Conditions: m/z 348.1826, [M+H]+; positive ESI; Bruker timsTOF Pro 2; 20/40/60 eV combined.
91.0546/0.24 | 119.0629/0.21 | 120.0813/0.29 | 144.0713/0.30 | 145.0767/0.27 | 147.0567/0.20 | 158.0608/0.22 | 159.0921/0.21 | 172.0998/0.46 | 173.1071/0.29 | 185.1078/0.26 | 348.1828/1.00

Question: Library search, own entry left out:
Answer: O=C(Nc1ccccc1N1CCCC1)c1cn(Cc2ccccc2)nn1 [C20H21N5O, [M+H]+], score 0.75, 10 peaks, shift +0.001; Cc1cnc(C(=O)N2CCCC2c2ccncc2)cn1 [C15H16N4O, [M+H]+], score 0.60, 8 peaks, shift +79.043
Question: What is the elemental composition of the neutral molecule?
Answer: C20H21N5O
Question: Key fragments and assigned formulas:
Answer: 173.1071 C11H13N2+, 172.0998 C11H12N2+, 145.0767 C9H9N2+, 120.0813 C8H10N+, 91.0546 C7H7+
Question: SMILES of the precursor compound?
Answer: Cc1cccc(-n2cc(C(=O)Nc3ccccc3N3CCCC3)nn2)c1
